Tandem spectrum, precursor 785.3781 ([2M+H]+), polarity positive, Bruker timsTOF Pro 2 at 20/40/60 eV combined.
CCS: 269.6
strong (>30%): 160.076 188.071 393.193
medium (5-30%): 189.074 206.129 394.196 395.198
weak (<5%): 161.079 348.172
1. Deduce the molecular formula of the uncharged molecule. C22H24N4O3
2. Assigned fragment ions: 393.193 C22H25N4O3+, 348.172 C21H22N3O2+, 206.129 C11H16N3O+, 188.071 C11H10NO2+, 160.076 C10H10NO+
3. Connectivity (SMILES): NC(=O)CN1CCc2ccc(NC(=O)CN3CCc4ccccc4C3=O)cc2C1
